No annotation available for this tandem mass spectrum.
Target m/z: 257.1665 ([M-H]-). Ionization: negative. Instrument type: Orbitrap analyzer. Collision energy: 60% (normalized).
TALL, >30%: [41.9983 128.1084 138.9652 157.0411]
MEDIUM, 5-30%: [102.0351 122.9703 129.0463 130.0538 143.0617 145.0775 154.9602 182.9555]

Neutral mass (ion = [M-H]-): 257.1665 + 1.0073 = 258.1738 Da.
Formula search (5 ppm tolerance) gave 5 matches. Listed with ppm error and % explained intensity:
C16H22N2O +2.2 ppm, 72%
C13H23FN2O2 -2.2 ppm, 45%
C14H27O2P -4.2 ppm, 0%
C15H27ClO -4.9 ppm, 0%
Formula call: C16H22N2O | +2.2 ppm | RDBE 7
Top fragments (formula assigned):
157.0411 C9H5N2O-, loss of C7H16
145.0775 C9H9N2-, loss of C7H12O
143.0617 C9H7N2-, loss of C7H14O
130.0538 C8H6N2-, loss of C8H15O
129.0463 C8H5N2-, loss of C8H16O
128.1084 C7H14NO-, loss of C9H7N
41.9983 CNO-, loss of C15H21N; cyanate
Pieces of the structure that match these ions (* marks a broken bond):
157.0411 *C(=O)Nc1c(*)[nH]c2ccccc12
145.0775 *Nc1c(C)[nH]c2ccccc12
143.0617 *Nc1c(C)[nH]c2ccccc12
130.0538 *Nc1c(*)[nH]c2ccccc12
Final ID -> Cc1[nH]c2ccccc2c1NC(=O)CCC(C)(C)C | C16H22N2O
